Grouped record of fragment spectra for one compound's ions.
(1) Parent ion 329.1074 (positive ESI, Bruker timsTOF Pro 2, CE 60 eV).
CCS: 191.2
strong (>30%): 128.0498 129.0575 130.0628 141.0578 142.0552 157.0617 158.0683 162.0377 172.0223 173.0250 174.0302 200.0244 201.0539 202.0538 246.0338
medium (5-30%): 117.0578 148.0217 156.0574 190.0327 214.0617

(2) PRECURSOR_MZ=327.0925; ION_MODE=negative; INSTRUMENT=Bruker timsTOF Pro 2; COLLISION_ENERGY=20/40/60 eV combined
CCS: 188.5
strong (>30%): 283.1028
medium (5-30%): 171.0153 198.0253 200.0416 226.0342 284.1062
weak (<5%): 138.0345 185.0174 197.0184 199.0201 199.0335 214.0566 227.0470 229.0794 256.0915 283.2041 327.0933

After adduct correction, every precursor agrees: 328.1001 from 329.1074 as [M+H]+; 328.0998 from 327.0925 as [M-H]-.
Predicted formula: C16H16N4O2S. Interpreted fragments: from the [M-H]- precursor, 283.1028 C15H15N4S-. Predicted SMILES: CCC(C)n1ncc2c(C(=O)O)cc(C=Cc3cncs3)nc21.
